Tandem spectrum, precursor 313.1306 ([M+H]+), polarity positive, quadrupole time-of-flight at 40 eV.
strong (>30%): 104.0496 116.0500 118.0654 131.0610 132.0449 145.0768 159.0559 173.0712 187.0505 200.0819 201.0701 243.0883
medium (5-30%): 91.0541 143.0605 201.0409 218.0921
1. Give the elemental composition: C16H16N4O3
2. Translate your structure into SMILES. Cc1noc2nc(C3CC3)cc(-c3nc(C4CCOC4)no3)c12
